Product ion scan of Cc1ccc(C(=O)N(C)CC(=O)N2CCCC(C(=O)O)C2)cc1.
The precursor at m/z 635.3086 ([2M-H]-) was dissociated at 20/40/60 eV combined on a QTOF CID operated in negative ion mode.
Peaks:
**big peaks (>30%)** 317.152, 128.072
**mid-size peaks (5-30%)** 273.161, 181.097
**small peaks (<5%)** 162.091, 166.075
